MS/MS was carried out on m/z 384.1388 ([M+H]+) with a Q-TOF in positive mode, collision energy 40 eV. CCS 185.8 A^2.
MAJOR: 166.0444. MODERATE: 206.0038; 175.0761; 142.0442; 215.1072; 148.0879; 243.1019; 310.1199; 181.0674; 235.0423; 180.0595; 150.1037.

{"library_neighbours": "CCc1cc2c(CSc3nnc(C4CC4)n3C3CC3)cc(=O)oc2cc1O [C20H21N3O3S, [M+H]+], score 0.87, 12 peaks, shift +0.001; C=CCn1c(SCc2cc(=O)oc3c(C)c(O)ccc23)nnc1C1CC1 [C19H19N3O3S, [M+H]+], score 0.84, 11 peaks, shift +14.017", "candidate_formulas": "C20H21N3O3S (+3.0 ppm), C16H21N3O8 (-3.5 ppm), C16H23ClN5O2P (+9.7 ppm); 112 CHNOPSFCl formulas within 10 ppm", "formula": "C20H21N3O3S", "fragments": "175.0761 C11H11O2+, 166.0444 C7H8N3S+, 142.0442 C5H8N3S+", "smiles": "n1(CC=C)c(SCc2cc(=O)oc3cc(O)c(CC)cc23)nnc1C1CC1"}
